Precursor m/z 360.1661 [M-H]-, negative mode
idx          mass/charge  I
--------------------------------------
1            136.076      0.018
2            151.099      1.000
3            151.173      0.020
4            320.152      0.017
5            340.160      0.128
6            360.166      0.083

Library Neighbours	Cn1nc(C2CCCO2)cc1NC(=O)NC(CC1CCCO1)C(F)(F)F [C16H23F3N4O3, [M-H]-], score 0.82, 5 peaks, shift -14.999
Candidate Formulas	C15H22F3N5O2 (+2.3 ppm), C16H31Cl2F2NO (-4.7 ppm), C10H25F2N7O3S (+7.2 ppm), C18H19N9 (-8.2 ppm); 54 CHNOPSFCl formulas within 10 ppm
Formula	C15H22F3N5O2
Fragments	340.160 C15H20F2N5O2-; 151.099 C7H11N4-
Smiles	Cc1cc(NC(=O)NC(CC2CCCO2)C(F)(F)F)c(N(C)C)nn1
Instrument	Bruker timsTOF Pro 2
Collision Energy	20 eV
Ccs	183.0
